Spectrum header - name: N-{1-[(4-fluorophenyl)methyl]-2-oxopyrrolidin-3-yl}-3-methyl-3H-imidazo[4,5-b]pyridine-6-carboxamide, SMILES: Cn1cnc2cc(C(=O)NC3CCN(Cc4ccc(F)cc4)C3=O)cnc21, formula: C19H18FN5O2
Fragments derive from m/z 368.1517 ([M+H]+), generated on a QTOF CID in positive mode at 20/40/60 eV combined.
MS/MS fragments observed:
91.0291 / 3 C5H3N2+ | 105.0450 / 3 | 109.0451 / 11 C7H6F+ | 132.0560 / 41 C7H6N3+ | 159.0675 / 2 | 160.0509 / 100 C8H6N3O+ | 203.0935 / 4 | 350.1414 / 9 C19H17FN5O+ | 368.1522 / 20 C19H19FN5O2+
